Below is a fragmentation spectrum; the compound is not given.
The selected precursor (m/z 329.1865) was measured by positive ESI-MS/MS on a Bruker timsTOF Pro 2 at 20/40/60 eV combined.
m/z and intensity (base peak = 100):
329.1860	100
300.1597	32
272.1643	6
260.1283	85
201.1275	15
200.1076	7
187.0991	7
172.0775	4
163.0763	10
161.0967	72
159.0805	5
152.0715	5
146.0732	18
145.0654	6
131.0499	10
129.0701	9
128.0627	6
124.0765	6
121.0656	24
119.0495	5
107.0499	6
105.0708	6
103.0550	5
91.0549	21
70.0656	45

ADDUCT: [M+H]+
FORMULA: C19H24N2O3
SMILES: C1CCC(c2cccc(OC)c2)N1C(=O)C1CC(=O)N(C2CC2)C1
NAME: 1-cyclopropyl-4-[2-(3-methoxyphenyl)pyrrolidine-1-carbonyl]pyrrolidin-2-one
